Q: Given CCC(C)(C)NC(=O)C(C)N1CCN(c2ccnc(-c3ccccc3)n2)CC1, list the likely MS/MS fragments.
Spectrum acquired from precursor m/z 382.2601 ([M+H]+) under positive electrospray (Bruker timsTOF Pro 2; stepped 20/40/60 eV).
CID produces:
mz,intensity
382.262,100
312.183,9
267.161,26
224.119,38
198.104,40
184.088,6
156.069,6
155.061,5
CCS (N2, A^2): 205.5
